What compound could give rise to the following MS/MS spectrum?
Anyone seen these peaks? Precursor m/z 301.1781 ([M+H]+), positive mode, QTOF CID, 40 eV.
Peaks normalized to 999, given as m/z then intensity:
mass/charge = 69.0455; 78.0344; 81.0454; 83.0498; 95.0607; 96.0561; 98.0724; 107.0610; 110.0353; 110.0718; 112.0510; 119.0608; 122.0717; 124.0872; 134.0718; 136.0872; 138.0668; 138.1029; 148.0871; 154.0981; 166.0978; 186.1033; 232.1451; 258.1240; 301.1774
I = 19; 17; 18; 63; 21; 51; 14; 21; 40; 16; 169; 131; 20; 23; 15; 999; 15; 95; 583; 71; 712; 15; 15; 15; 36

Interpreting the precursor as [M+H]+ gives M = 301.1781 - 1.0073, i.e. 300.1708 Da.
Q: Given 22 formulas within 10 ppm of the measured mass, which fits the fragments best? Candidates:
C12H21FN6O2 -0.6 ppm, 100%
C13H25N4O2P -2.3 ppm, 99%
C15H20N6O +3.2 ppm, 100%
Tied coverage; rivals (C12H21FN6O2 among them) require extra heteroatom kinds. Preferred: C15H20N6O, +3.2 ppm, RDBE 9.
Assign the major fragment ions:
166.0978 C8H12N3O+, loss of C7H9N3
148.0871 C8H10N3+, loss of C7H11N3O
136.0872 C7H10N3+, loss of C8H11N3O
119.0608 C7H7N2+, loss of C8H14N4O
112.0510 C4H6N3O+, loss of C11H15N3
Which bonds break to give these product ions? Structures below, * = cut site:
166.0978 *CC1CCOC1c1nnc(C)[nH]1
148.0871 *CNc1ccnc(C2CC2)n1
136.0872 *Nc1ccnc(C2CC2)n1
119.0608 *c1ccnc(C2CC2)n1
Annotation: Cc1nnc(C2OCCC2CNc2ccnc(C3CC3)n2)[nH]1, C15H20N6O
